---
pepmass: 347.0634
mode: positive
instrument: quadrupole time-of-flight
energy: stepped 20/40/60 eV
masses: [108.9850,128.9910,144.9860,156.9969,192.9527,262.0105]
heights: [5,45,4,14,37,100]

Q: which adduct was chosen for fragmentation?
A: [M+H]+
Q: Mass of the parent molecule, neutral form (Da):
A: 346.0554
Q: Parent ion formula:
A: C14H17ClFN2O3S+
Q: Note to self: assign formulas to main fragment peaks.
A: 262.0105 C10H10ClFNO2S+, 192.9527 C6H3ClFO2S+
Q: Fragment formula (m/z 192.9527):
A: C6H3ClFO2S+
Q: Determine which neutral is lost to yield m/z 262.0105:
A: C4H7NO
Q: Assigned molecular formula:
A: C14H16ClFN2O3S
Q: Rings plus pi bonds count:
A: 7
Q: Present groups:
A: amide, sulfonamide, benzene ring, pyrrolidine, aryl fluoride, aryl chloride
Q: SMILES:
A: O=C(NC1CC1)C1CCCN1S(=O)(=O)c1cc(Cl)ccc1F
